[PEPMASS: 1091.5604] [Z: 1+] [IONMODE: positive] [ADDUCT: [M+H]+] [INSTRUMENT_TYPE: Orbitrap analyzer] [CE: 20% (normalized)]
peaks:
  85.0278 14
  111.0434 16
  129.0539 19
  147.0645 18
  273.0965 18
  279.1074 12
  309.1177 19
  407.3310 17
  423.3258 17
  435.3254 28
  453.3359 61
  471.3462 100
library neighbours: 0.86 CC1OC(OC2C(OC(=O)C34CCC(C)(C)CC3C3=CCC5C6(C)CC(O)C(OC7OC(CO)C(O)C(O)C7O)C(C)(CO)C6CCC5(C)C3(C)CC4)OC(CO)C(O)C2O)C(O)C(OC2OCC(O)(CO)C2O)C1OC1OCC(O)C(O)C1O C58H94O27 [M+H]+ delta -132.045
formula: C53H86O23
class: Prenol lipids
smiles: CC1OC(OC2C(OC(=O)C34CCC(C)(C)CC3C3=CCC5C6(C)CC(O)C(OC7OC(CO)C(O)C(O)C7O)C(C)(CO)C6CCC5(C)C3(C)CC4)OC(CO)C(O)C2O)C(O)C(O)C1OC1OCC(O)C(O)C1O
name: Polygalasaponin F
